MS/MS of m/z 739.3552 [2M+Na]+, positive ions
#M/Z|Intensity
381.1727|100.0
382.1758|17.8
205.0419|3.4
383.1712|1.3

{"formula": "C19H26N4OS", "precursor_ion": "C38H52N8NaO2S2+", "fragments": "381.1727 C19H26N4NaOS+, 205.0419 C10H9N2OS+", "name": "N-[2-(5-methyl-1,3-thiazol-2-yl)propyl]-4-(2-methylphenyl)piperazine-1-carboxamide", "smiles": "Cc1cnc(C(C)CNC(=O)N2CCN(c3ccccc3C)CC2)s1", "instrument": "Bruker timsTOF Pro 2", "collision_energy": "stepped 20/40/60 eV", "ccs": "276.3"}
